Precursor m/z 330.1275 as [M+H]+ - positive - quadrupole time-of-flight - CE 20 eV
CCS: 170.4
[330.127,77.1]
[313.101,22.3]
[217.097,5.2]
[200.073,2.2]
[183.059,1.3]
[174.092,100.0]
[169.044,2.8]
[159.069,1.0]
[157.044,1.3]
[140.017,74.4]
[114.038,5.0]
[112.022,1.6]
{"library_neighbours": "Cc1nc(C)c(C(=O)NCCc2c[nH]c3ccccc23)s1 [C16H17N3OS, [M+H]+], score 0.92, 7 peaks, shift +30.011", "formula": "C17H19N3O2S", "smiles": "COc1ccc2[nH]cc(CCNC(=O)c3sc(C)nc3C)c2c1"}
